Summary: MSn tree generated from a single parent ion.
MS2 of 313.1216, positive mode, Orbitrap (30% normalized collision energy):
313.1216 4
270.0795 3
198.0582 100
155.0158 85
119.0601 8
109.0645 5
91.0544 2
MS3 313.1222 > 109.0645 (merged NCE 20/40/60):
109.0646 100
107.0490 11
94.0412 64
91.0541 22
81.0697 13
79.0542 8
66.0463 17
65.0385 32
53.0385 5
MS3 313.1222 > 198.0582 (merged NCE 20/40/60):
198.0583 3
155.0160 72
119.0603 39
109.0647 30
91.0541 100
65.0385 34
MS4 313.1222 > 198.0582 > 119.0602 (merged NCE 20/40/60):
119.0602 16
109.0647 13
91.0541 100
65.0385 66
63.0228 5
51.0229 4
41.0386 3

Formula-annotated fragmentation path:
C14H21N2O4S+ -(C5H9NO2)-> C9H12NO2S+
1. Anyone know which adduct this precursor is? [M+H]+
2. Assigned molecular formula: C14H20N2O4S
3. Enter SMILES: c1cc(C)ccc1S(=O)(=O)N(C)CC(=O)N1CCOCC1
